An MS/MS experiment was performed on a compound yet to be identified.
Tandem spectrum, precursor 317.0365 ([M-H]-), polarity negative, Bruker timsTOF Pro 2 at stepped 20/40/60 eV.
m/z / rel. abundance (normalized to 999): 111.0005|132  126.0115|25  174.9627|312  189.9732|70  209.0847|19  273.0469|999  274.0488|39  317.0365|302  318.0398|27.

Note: [M-H]- assumed; M = 317.0365 + 1.0073 = 318.0438 Da.
87 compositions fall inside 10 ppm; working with C12H15ClN2O4S (-1.0 ppm; RDBE 6).
Main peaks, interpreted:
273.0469 C11H14ClN2O2S-, loss of carbon dioxide (CO2)
189.9732 C6H5ClNO2S-, loss of C6H9NO2
174.9627 C6H4ClO2S-, loss of C6H10N2O2
111.0005 C6H4Cl-, loss of C6H10N2O4S
Structure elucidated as O=C(O)CN1CCN(S(=O)(=O)c2ccc(Cl)cc2)CC1; its formula is C12H15ClN2O4S.
